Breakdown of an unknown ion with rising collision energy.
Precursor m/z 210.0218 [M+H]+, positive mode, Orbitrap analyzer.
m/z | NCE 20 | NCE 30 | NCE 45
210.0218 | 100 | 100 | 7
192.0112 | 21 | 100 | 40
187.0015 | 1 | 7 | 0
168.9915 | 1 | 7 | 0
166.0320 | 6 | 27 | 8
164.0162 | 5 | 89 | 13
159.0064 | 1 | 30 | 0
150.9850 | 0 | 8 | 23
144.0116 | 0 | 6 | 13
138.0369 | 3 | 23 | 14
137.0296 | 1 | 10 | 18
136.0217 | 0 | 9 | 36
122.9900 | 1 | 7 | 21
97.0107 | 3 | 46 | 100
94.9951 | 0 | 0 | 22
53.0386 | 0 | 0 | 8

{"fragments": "192.0112 C9H6NO2S+, 166.0320 C8H8NOS+, 164.0162 C8H6NOS+, 138.0369 C7H8NS+, 137.0296 C7H7NS+, 136.0217 C7H6NS+", "formula": "C9H7NO3S", "smiles": "Cc1nc(-c2cc(C(=O)O)co2)cs1"}
